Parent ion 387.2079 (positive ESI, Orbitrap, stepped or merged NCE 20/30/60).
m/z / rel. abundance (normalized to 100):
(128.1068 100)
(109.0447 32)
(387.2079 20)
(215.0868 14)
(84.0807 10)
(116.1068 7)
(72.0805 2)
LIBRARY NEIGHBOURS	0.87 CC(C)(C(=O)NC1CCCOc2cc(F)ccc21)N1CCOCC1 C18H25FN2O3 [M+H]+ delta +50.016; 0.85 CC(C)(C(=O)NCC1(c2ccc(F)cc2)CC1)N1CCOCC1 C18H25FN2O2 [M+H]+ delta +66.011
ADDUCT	[M+H]+
CANDIDATE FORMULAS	C22H27FN2O3 (+0.1 ppm), C15H35N2O5PS (+0.5 ppm), C19H31ClF4O (+1.7 ppm), C14H31FN4O5S (+1.8 ppm), C18H36Cl2O4 (+4.0 ppm); 37 CHNOPSFCl formulas within 5 ppm
FORMULA	C22H27FN2O3
PRECURSOR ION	C22H28FN2O3+
FRAGMENTS	215.0868 C14H12FO+, 128.1068 C7H14NO+, 116.1068 C6H14NO+, 109.0447 C7H6F+, 84.0807 C5H10N+
SMILES	CC(C)(C(=O)NCc1ccc(OCc2cccc(F)c2)cc1)N1CCOCC1
